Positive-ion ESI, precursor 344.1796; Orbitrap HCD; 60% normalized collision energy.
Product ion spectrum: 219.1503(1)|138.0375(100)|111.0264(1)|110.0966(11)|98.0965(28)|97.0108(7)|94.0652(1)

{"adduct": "[M+H]+", "precursor_ion": "C19H26N3OS+", "formula": "C19H25N3OS", "groups": "tertiary amine; pyridine; piperidine; thiazole", "name": "2-{[1-({4H,5H,6H-cyclopenta[d][1,3]thiazol-2-yl}methyl)piperidin-4-yl]methoxy}-3-methylpyridine", "smiles": "Cc1cccnc1OCC1CCN(Cc2nc3c(s2)CCC3)CC1"}
